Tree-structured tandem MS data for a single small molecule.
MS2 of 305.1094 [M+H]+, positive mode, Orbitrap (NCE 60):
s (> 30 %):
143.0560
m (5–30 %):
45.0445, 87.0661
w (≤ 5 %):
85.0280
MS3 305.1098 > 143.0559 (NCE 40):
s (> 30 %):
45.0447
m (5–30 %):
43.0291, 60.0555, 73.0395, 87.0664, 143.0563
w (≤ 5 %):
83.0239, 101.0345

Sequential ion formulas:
C10H17N4O7+ -(C6H10O5)-> C4H7N4O2+
formula	C10H16N4O7
class	Organic oxygen compounds / Organooxygen compounds
smiles	Nc1nc(=O)c(OC2OC(CO)C(O)C(O)C2O)c(N)[nH]1
name	Vicine
main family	Fabaceae
